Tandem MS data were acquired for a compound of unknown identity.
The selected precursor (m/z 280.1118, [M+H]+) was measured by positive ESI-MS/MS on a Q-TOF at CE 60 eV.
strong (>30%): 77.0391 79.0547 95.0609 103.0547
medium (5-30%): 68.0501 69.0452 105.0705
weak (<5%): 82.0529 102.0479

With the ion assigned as [M+H]+, the free molecule has mass 280.1118 - 1.0073 = 279.1045.
Mass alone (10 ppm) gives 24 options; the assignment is C13H17N3O2S, error +1.3 ppm, RDBE 7.
Candidate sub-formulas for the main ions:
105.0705 C8H9+, loss of C5H9N3O2S
103.0547 C8H7+, loss of C5H11N3O2S
95.0609 C5H7N2+, loss of C8H11NO2S
82.0529 C4H6N2+, loss of C9H12NO2S
79.0547 C6H7+, loss of C7H11N3O2S
77.0391 C6H5+, loss of C7H13N3O2S; phenyl
69.0452 C3H5N2+, loss of C10H13NO2S
Here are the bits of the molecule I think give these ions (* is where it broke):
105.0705 *c1ccccc1CC
103.0547 *c1ccccc1CC
95.0609 *CCc1cn[nH]c1
82.0529 *Cc1cn[nH]c1
Verdict: 2-ethyl-N-[2-(1H-pyrazol-4-yl)ethyl]benzene-1-sulfonamide, formula C13H17N3O2S, SMILES CCc1ccccc1S(=O)(=O)NCCc1cn[nH]c1.
